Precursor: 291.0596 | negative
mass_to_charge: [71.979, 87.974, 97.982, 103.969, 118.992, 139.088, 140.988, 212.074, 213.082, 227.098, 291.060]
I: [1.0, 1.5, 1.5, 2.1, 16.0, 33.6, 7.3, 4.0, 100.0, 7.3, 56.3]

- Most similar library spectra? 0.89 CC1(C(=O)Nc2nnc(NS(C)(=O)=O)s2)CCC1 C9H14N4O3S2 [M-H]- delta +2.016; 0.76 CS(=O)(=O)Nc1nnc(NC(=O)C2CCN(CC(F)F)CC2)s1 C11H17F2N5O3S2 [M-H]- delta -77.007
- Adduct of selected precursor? [M-H]-
- Anyone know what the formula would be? C9H16N4O3S2
- SMILES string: CCC(C)(C)C(=O)Nc1nnc(NS(C)(=O)=O)s1
- Instrument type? Bruker timsTOF Pro 2
- Energy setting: 20/40/60 eV combined
- CCS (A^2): 168.6
